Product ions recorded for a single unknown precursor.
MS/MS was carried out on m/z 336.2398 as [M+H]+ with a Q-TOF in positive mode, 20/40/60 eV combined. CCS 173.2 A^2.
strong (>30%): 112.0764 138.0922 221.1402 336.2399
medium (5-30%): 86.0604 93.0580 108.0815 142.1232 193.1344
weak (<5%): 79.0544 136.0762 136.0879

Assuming [M+H]+, what neutral mass results? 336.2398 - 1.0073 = 335.2325 Da.
Got 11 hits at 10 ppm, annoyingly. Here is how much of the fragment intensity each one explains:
C17H29N5O2 +1.2 ppm, 100%
C12H30ClN9 +3.7 ppm, 67%
C15H28F3N5 +8.5 ppm, 90%
Selected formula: C17H29N5O2 (error +1.2 ppm, RDBE 6).
Assign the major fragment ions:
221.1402 C11H17N4O+, loss of C6H13NO
193.1344 C11H17N2O+, loss of C6H13N3O
142.1232 C8H16NO+, loss of C9H14N4O
138.0922 C8H12NO+, loss of C9H18N4O
136.0762 C8H10NO+, loss of C9H20N4O
112.0764 C6H10NO+, loss of C11H20N4O
108.0815 C7H10N+, loss of C10H20N4O2
93.0580 C6H7N+, loss of C11H23N4O2
86.0604 C4H8NO+, loss of C13H22N4O
Fragment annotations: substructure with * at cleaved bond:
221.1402 *CCN(C)C(=O)C1CCc2nnn(C)c2C1
142.1232 *CCN1CCOC(C)(C)C1
112.0764 *N1CCOC(C)(C)C1
86.0604 *CCN(C)C(*)=O
Our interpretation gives N-[2-(2,2-dimethylmorpholin-4-yl)ethyl]-N,1-dimethyl-4,5,6,7-tetrahydro-1H-1,2,3-benzotriazole-6-carboxamide (C17H29N5O2): CN(CCN1CCOC(C)(C)C1)C(=O)C1CCc2nnn(C)c2C1
